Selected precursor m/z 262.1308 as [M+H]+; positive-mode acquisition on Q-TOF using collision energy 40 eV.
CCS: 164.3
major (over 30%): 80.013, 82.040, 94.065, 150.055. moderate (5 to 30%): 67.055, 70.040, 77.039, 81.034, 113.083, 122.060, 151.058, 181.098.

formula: C12H15N5O2
groups: amide
smiles: CN(Cc1nnc[nH]1)C(=O)c1onc2c1CCCC2
name: N-methyl-N-[(4H-1,2,4-triazol-3-yl)methyl]-4,5,6,7-tetrahydro-2,1-benzoxazole-3-carboxamide
